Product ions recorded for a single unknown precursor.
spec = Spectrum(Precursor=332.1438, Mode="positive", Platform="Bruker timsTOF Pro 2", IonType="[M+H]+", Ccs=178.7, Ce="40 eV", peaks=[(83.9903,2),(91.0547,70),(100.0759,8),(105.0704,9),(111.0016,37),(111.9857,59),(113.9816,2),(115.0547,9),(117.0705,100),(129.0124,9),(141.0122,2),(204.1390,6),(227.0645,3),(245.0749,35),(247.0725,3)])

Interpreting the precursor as [M+H]+ gives M = 332.1438 - 1.0073, i.e. 331.1365 Da.
10 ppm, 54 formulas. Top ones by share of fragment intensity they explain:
C14H22FN3O3S -0.2 ppm, 89%
C15H26NO3PS -1.7 ppm, 75%
C17H21N3O2S +3.2 ppm, 99%
C16H23ClFNO3 +4.5 ppm, 79%
C14H25N3O2S2 -6.9 ppm, 85%
Most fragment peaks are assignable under C17H21N3O2S, so it is kept (+3.2 ppm, RDBE 9).
Main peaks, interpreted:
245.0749 C13H13N2OS+, loss of morpholine (C4H9NO)
129.0124 C4H5N2OS+, loss of C13H17NO
117.0705 C9H9+, loss of C8H13N3O2S
115.0547 C9H7+, loss of C8H15N3O2S
111.9857 C4H2NOS+, loss of C13H20N2O
111.0016 C4H3N2S+, loss of C13H19NO2
105.0704 C8H9+, loss of C9H13N3O2S
100.0759 C5H10NO+, loss of C12H12N2OS; methylene-morpholinium
91.0547 C7H7+, loss of C10H15N3O2S; benzyl/tropylium
The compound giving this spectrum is N-[1-(morpholin-4-yl)-3-phenylpropan-2-yl]-1,3-thiazole-4-carboxamide, C17H21N3O2S, SMILES O=C(NC(Cc1ccccc1)CN1CCOCC1)c1cscn1.
